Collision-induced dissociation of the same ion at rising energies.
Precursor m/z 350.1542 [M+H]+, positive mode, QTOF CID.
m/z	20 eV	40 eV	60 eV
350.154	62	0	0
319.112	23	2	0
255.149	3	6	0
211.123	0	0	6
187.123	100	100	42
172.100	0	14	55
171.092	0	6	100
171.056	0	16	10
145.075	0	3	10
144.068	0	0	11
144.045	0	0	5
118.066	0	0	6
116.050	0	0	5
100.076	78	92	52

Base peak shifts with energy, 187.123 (C12H15N2+) first, then 171.092 (C11H11N2+) at the top of the ramp.
Fragments: 319.112 C16H19N2O3S+, 187.123 C12H15N2+, 172.100 C11H12N2+, 171.092 C11H11N2+, 144.068 C9H8N2+, 100.076 C5H10NO+
Formula: C17H23N3O3S
Name: N-methyl-4-({1-[4-(propan-2-yl)phenyl]-1H-imidazol-2-yl}sulfonyl)butanamide
Smiles: CNC(=O)CCCS(=O)(=O)c1nccn1-c1ccc(C(C)C)cc1
